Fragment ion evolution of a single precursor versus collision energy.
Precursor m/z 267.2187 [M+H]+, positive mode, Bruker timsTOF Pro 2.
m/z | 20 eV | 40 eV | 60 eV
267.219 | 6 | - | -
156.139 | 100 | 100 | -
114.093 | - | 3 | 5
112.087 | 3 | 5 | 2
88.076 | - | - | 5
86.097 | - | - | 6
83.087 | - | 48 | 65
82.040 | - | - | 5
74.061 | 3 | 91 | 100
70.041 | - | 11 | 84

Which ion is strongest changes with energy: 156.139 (C9H18NO+) at the low end, 74.061 (C3H8NO+) at the high end.
fragments	156.139 C9H18NO+; 83.087 C6H11+; 74.061 C3H8NO+; 70.041 C2H4N3+
formula	C14H26N4O
smiles	CC(C)n1ncnc1CN(CCO)C1CCCCC1
